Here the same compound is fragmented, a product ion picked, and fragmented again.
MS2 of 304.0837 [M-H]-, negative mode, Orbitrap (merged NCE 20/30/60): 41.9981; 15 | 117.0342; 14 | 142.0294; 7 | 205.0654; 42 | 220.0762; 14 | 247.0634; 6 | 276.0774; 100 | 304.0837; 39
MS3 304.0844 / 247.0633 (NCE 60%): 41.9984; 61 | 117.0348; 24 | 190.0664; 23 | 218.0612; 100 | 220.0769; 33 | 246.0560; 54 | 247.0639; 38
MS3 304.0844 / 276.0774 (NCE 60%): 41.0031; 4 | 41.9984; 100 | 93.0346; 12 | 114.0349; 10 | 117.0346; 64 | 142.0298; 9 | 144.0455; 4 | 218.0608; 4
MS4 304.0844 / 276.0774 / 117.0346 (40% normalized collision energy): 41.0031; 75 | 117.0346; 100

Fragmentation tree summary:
C16H10N5O2-, minus N2 gives C16H10N3O2-, minus C8H5N3O gives C8H5O-
FORMULA: C16H11N5O2
SMILES: O=C(Nc1cccc(-c2nn[nH]n2)c1)c1cc2ccccc2o1
